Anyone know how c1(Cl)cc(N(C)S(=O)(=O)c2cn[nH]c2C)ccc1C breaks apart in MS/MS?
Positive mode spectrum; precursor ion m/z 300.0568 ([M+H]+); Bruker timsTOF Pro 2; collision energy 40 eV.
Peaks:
m/z: 81.045; Int: 19 <C4H5N2+>
m/z: 82.053; Int: 95 <C4H6N2+>
m/z: 83.060; Int: 24 <C4H7N2+>
m/z: 91.054; Int: 9 <C7H7+>
m/z: 118.066; Int: 2 <C8H8N+>
m/z: 119.072; Int: 6 <C8H9N+>
m/z: 120.081; Int: 26 <C8H10N+>
m/z: 125.015; Int: 2 <C7H6Cl+>
m/z: 126.024; Int: 3 <C7H7Cl+>
m/z: 140.026; Int: 4 <C7H7ClN+>
m/z: 141.034; Int: 7
m/z: 147.022; Int: 13 <C4H7N2O2S+>
m/z: 154.042; Int: 100 <C8H9ClN+>
m/z: 155.049; Int: 80
